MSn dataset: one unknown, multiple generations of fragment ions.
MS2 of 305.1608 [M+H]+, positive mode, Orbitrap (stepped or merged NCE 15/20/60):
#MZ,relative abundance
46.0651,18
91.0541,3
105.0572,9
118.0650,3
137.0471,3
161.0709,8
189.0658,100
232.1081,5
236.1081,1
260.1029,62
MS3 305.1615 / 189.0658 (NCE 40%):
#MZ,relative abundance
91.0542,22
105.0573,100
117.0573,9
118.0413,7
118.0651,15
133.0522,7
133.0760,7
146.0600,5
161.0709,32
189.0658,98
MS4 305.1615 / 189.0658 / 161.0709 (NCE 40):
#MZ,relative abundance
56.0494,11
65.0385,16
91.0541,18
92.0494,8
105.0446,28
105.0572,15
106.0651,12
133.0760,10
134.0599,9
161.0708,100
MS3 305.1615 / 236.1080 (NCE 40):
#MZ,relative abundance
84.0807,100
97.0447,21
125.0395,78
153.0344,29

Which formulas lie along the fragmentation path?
C15H21N4O3+, minus C5H12N2O gives C10H9N2O2+, minus CO gives C9H9N2O+
Provide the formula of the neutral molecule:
C15H20N4O3
Suggested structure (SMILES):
CC(NC(=O)c1ccc(N2CCNC2=O)cc1)C(=O)N(C)C
